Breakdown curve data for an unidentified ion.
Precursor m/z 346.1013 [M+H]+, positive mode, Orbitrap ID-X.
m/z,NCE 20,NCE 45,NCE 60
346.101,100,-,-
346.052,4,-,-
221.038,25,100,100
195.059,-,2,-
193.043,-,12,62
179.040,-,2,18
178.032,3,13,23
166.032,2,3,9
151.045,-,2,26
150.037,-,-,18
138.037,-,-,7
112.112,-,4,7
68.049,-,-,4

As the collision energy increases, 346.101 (C17H17FN3O2S+) gives way to 221.038 (C10H9N2O2S+) as the dominant ion.
FRAGMENTS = 221.038 C10H9N2O2S+, 193.043 C9H9N2OS+, 179.040 C9H9NOS+, 178.032 C9H8NOS+, 151.045 C8H9NS+, 150.037 C8H8NS+
FORMULA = C17H16FN3O2S
SMILES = Cc1nc(-c2ccco2)sc1CNC(=O)NCc1ccc(F)cc1
